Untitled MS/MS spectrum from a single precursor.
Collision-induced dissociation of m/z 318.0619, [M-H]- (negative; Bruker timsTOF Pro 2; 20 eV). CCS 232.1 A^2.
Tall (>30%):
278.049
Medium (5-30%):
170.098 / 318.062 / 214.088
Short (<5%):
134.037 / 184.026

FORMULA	C13H15F2NO4S
SMILES	c1cc(C(=O)O)ccc1CS(=O)(=O)NC1(C)CC(F)(F)C1
